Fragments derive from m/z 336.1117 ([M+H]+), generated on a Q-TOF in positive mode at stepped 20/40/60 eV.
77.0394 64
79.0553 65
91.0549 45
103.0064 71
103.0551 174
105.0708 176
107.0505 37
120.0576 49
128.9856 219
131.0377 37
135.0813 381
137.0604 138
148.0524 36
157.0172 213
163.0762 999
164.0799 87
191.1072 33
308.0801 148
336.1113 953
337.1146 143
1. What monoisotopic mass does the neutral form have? 335.1037
2. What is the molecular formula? C16H18ClN3O3
3. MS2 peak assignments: 163.0762 C10H11O2+, 157.0172 C6H6ClN2O+, 135.0813 C9H11O+, 128.9856 C4H2ClN2O+, 105.0708 C8H9+
4. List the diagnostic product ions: 91.0549 = benzyl/tropylium; 77.0394 = phenyl
5. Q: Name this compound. 4-chloro-1-ethyl-N-(7-methoxy-3,4-dihydro-2H-1-benzopyran-3-yl)-1H-pyrazole-5-carboxamide
6. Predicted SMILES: CCn1ncc(Cl)c1C(=O)NC1COc2cc(OC)ccc2C1
